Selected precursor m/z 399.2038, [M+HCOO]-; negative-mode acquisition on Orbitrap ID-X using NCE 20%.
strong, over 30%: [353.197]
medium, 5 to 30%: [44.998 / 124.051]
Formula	C20H26N4O2
Name	1-(3-METHYL-1H-PYRAZOLE-5-CARBONYL)-4-PHENYL-3-(PYRROLIDIN-1-YL)PIPERIDIN-4-OL
Smiles	Cc1cc(C(=O)N2CCC(O)(c3ccccc3)C(N3CCCC3)C2)n[nH]1
